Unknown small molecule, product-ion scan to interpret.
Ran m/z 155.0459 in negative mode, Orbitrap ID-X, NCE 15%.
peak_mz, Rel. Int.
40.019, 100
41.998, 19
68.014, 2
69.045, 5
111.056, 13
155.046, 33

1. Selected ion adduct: [M-H]-
2. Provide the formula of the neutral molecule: C6H8N2O3
3. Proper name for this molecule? 1-ethyl-5-hydroxy-1H-pyrazole-3-carboxylic acid
4. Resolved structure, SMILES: CCn1[nH]c(C(=O)O)cc1=O
